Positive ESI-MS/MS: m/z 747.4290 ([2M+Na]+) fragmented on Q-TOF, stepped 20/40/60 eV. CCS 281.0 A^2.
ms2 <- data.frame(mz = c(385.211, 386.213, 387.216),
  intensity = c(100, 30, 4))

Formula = C20H30N2O4
Rdbe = 7
